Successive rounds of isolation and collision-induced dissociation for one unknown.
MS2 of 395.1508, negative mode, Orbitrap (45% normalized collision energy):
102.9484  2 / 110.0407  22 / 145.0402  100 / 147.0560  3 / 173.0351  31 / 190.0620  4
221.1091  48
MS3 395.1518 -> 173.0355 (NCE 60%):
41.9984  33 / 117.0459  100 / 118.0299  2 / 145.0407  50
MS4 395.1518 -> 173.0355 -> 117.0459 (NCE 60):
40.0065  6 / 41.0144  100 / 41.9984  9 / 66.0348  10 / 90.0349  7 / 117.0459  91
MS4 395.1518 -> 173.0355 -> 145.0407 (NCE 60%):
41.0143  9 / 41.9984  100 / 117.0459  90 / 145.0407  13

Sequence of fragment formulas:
C21H20FN4O3- -(C12H15FN2O)-> C9H5N2O2- -(C2O2)-> C7H5N2-
C21H20FN4O3- -(C12H15FN2O)-> C9H5N2O2- -(CO)-> C8H5N2O-
Adduct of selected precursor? [M-H]-. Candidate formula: C21H21FN4O3. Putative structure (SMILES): O=C(Nc1cccc(F)c1)C1CCN(C(=O)Cn2c(=O)[nH]c3ccccc32)CC1.
